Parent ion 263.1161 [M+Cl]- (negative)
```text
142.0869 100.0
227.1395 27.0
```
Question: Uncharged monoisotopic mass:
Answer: 228.1474
Question: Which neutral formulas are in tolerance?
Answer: C11H20N2O3 (-3.0 ppm)
Question: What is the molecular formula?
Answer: C11H20N2O3
Question: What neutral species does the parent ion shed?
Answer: ClH (hydrogen chloride) to 227.1395
Question: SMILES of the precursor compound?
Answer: CC(C)NC(=O)NC1(C(=O)O)CCCCC1
Question: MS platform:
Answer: Orbitrap ID-X, MSn scans merged into one pseudo-MS2
Question: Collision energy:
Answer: stepped or merged NCE 15/20/40/60
